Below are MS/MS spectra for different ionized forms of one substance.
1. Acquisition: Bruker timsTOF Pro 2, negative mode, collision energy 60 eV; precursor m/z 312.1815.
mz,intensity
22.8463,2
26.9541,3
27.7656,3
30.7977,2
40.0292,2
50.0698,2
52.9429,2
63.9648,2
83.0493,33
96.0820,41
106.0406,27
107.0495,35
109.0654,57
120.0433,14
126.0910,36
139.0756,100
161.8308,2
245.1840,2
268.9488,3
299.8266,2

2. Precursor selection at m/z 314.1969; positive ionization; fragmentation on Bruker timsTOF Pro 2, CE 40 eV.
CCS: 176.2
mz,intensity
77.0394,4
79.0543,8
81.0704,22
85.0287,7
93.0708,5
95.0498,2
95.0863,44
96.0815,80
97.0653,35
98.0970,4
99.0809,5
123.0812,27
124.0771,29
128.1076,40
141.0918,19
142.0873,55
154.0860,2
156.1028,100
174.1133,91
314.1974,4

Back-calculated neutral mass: 313.1888 from 312.1815 as [M-H]-, 313.1896 from 314.1969 as [M+H]+.
Q: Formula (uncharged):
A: C16H27NO5
Q: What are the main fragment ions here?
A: from the [M-H]- precursor, 139.0756 C8H11O2-, 126.0910 C7H12NO-, 109.0654 C7H9O-, 107.0495 C7H7O-, 96.0820 C6H10N-
Q: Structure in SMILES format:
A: O=C(O)C1(COC)CCN(C(=O)CCC2CCCCO2)CC1
